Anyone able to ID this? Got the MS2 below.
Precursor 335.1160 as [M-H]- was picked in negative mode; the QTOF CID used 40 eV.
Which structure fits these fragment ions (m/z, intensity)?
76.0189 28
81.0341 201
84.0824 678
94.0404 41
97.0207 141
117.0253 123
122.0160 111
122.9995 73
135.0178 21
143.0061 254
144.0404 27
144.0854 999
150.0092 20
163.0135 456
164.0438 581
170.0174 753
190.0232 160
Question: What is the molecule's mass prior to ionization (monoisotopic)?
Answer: 336.1232
Question: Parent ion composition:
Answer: C13H18F3N4OS-
Question: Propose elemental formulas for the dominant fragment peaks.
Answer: 190.0232 C6H3F3N3O-; 170.0174 C6H2F2N3O-; 164.0438 C5H5F3N3-; 144.0854 C7H14NS-; 122.0160 C5HFN3-; 94.0404 C4H4N3-; 84.0824 C5H10N-
Question: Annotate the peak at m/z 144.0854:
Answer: C7H14NS-
Question: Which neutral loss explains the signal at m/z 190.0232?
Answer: C7H15NS
Question: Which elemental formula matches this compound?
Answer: C13H19F3N4OS
Question: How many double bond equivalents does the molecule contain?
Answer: 5
Question: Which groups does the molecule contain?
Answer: urea, thioether, pyrazole, trifluoromethyl
Question: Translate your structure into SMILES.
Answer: CC(C)C1CN(C(=O)Nc2cnn(CC(F)(F)F)c2)CCS1
